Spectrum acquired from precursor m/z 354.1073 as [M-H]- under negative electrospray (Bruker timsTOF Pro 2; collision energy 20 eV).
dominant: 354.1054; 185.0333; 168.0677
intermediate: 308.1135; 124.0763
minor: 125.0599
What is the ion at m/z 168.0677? C8H10NO3-
Elemental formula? C16H16F3N3O3
Elucidated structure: O=C(NC1CCC(C(=O)O)CC1)c1c(C(F)(F)F)nc2ccccn12
